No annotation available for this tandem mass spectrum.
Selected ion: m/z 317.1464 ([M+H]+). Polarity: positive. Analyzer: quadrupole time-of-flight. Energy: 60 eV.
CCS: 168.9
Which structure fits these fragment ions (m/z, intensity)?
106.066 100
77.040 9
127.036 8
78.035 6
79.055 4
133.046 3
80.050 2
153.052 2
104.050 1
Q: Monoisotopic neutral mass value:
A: 316.1387
Q: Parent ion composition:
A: C18H19F2N2O+
Q: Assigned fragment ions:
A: 127.036 C7H5F2+
Q: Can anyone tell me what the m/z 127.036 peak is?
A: C7H5F2+
Q: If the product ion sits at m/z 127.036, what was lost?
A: C11H14N2O
Q: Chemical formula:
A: C18H18F2N2O
Q: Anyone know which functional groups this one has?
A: amide; benzene ring; pyridine; aryl fluoride
Q: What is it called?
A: 1-(2,6-difluorophenyl)-N-[2-(pyridin-4-yl)ethyl]cyclobutane-1-carboxamide
Q: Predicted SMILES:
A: O=C(NCCc1ccncc1)C1(c2c(F)cccc2F)CCC1
